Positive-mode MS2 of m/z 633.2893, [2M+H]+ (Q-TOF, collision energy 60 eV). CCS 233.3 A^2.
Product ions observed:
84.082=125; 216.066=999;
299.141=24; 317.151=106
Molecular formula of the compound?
C17H20N2O4
Precursor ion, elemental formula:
C34H41N4O8+
Any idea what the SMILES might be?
C1CC(CO)N(C(=O)c2ccc(CC3CC(=O)NC3=O)cc2)C1
